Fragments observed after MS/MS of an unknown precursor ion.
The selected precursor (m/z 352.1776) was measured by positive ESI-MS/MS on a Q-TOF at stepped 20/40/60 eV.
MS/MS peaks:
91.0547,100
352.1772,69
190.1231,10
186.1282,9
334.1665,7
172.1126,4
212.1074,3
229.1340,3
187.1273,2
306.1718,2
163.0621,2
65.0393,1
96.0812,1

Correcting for [M+H]+, the parent compound comes out at 352.1776 - 1.0073 = 351.1703 Da.
Within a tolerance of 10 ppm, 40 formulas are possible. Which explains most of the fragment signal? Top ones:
C11H23ClFN9O +1.5 ppm, 95%
C10H23FN9O2P +2.0 ppm, 97%
C19H21N5O2 +2.3 ppm, 98%
Tie-break: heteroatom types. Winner C19H21N5O2 (+2.3 ppm, RDBE 12); runner-up C10H23FN9O2P needs more element kinds.
Annotated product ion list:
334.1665 C19H20N5O+, loss of water (H2O)
190.1231 C12H16NO+, loss of C7H6N4O
186.1282 C13H16N+, loss of C6H6N4O2
172.1126 C12H14N+, loss of C7H8N4O2
91.0547 C7H7+, loss of C12H15N5O2; benzyl/tropylium
Product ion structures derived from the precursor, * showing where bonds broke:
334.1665 *C1(Cc2nc(-c3ccncn3)no2)CCCN(Cc2ccccc2)C1
190.1231 *C1(O)CCCN(Cc2ccccc2)C1
186.1282 *CC1(*)CCCN(Cc2ccccc2)C1
172.1126 *C1(*)CCCN(Cc2ccccc2)C1
This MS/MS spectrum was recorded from OC1(Cc2nc(-c3ccncn3)no2)CCCN(Cc2ccccc2)C1, which has the formula C19H21N5O2.
